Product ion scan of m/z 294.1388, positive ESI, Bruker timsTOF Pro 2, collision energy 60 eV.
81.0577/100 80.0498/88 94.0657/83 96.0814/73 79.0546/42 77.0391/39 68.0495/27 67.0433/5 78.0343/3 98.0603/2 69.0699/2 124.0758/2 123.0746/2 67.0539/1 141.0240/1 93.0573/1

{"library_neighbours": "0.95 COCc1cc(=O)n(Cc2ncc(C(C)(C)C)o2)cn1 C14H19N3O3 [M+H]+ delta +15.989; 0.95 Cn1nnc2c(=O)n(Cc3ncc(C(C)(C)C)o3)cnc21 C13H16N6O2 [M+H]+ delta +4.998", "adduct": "[M+H]+", "candidate_formulas": "C13H19N5OS (+1.7 ppm), C10H17F2N5O3 (+5.4 ppm), C13H16FN5O2 (+9.3 ppm), C10H23N5OS2 (-9.8 ppm); 22 CHNOPSFCl formulas within 10 ppm", "formula": "C13H19N5OS", "precursor_ion": "C13H20N5OS+", "fragments": "96.0814 C6H10N+; 94.0657 C6H8N+; 81.0577 C5H7N+; 80.0498 C5H6N+", "groups": "thioether", "smiles": "CC(C)(C)c1cnc(CSc2nnc(N)n2C2CC2)o1", "name": "5-{[(5-tert-butyl-1,3-oxazol-2-yl)methyl]sulfanyl}-4-cyclopropyl-4H-1,2,4-triazol-3-amine"}
